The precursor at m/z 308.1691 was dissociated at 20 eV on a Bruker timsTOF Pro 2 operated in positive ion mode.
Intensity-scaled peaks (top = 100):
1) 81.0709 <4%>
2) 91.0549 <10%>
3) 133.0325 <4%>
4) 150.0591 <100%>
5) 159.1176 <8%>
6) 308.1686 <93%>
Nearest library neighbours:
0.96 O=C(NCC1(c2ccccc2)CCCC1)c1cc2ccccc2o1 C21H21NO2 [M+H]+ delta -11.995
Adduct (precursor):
[M+H]+
Enter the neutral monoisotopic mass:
307.1606
What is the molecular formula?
C17H25NO2S
Interpreted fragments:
159.1176 C12H15+, 150.0591 C5H12NO2S+, 133.0325 C5H9O2S+, 91.0549 C7H7+, 81.0709 C6H9+
Structure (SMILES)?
O=S1(=O)CCCC1CNC1CCC(Cc2ccccc2)C1
